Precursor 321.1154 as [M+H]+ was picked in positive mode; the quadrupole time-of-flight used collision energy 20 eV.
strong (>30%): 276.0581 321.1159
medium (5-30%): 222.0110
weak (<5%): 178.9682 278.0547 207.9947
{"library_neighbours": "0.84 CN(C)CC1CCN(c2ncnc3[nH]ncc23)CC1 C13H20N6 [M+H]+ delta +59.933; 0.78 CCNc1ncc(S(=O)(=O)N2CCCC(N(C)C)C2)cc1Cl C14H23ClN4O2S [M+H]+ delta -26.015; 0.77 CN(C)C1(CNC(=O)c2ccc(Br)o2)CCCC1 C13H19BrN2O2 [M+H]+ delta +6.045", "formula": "C12H21ClN4O2S", "precursor_ion": "C12H22ClN4O2S+", "fragments": "276.0581 C10H15ClN3O2S+", "neutral_losses": "C2H7N (dimethylamine or ethylamine) to 276.0581", "groups": "tertiary amine; sulfonamide; pyrazole; aryl chloride", "smiles": "CN(C)C1CCCN(S(=O)(=O)c2c(Cl)cnn2C)CC1"}
